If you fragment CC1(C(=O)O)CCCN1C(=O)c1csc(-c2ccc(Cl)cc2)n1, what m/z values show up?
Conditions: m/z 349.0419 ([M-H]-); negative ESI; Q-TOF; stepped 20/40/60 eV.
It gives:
(84.975 2) (107.061 14) (168.049 94) (169.983 3) (193.984 5)(C9H5ClNS-) (277.057 3)(C14H14ClN2S-) (290.029 4)(C14H11ClN2OS-) (305.052 100)(C15H14ClN2OS-) (331.030 7)(C16H12ClN2O2S-) (349.042 76)(C16H14ClN2O3S-).
